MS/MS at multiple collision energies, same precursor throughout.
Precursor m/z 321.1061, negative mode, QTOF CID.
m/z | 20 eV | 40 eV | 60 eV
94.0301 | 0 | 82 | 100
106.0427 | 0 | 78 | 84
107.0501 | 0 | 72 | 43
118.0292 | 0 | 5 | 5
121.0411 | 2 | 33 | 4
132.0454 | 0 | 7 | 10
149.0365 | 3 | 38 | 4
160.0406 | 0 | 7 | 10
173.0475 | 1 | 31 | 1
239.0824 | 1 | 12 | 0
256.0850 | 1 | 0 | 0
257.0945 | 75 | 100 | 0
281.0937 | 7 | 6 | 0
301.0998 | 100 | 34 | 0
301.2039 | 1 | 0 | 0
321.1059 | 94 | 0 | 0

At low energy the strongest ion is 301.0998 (C16H14FN2O3-), but at high energy 94.0301 (C5H4NO-) outgrows it.
{"adduct": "[M-H]-", "fragments": "301.0998 C16H14FN2O3-; 257.0945 C14H13N2O3-; 239.0824 C14H11N2O2-; 121.0411 C6H5N2O-; 107.0501 C7H7O-; 106.0427 C7H6O-; 94.0301 C5H4NO-", "formula": "C16H16F2N2O3", "smiles": "Cc1ccc(C(=O)NCc2cccc(OCC(F)F)n2)cc1O"}
